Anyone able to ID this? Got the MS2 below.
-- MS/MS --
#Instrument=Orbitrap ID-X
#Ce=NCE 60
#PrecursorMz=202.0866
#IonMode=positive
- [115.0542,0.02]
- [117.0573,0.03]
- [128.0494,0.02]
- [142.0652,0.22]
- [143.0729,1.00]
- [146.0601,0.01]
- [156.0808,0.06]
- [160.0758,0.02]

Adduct [M+H]+ -> M = 202.0866 - 1.0073 = 201.0793 Da
How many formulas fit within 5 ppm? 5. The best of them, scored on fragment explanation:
C5H11N7S -1.7 ppm, 0%
C12H11NO2 +1.7 ppm, 100%
C7H14F3NS -2.9 ppm, 0%
C9H12FNO3 -4.0 ppm, 0%
C5H11N7S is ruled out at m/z 143.0729, a fragment that C12H11NO2 explains as C10H9N+.
Record: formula C12H11NO2; mass accuracy +1.7 ppm; RDBE 8; chosen by fragment support.
Assigned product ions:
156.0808 C11H10N+, loss of formic acid (or H2O + CO) (CH2O2)
143.0729 C10H9N+, loss of C2H3O2
142.0652 C10H8N+, loss of acetic acid (C2H4O2)
Fragments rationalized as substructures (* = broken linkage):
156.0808 *CCc1ccc2cccnc2c1
143.0729 *Cc1ccc2cccnc2c1
142.0652 *Cc1ccc2cccnc2c1
The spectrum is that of 3-(quinolin-7-yl)propanoic acid, C12H11NO2, SMILES O=C(O)CCc1ccc2cccnc2c1.
